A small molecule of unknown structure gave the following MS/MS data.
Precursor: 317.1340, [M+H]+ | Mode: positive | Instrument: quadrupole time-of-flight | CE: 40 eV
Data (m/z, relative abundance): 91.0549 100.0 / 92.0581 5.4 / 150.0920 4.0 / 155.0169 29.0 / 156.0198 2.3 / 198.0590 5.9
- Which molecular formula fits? C14H21FN2O3S
- Assigned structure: CN(C)S(=O)(=O)c1cccc(CN2CC(F)CC2CO)c1
